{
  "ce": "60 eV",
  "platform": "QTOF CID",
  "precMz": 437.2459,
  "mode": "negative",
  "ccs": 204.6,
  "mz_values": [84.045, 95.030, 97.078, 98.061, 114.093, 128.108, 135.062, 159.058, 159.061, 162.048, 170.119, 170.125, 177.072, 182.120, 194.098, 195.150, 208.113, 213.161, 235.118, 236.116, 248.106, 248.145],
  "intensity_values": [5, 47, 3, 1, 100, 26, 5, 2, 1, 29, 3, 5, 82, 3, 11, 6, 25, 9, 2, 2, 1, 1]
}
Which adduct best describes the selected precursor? [M+HCOO]-. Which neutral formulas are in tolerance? C22H33FN2O3 (+0.4 ppm), C23H37O3P (-0.9 ppm), C30H32 (-6.9 ppm); 38 CHNOPSFCl formulas within 10 ppm. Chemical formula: C22H33FN2O3. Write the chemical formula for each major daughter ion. 213.161 C11H21N2O2-; 195.150 C11H19N2O-; 177.072 C11H10FO-; 162.048 C10H7FO-; 135.062 C9H8F-; 128.108 C7H14NO-; 114.093 C6H12NO-; 95.030 C6H4F-. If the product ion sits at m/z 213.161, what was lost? C12H13FO3. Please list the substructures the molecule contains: amide, alcohol, benzene ring, pyrrolidine, aryl fluoride. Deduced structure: CC(C)CCC(=O)NCC1(O)CCN(C(=O)CC(C)(C)c2ccc(F)cc2)C1.
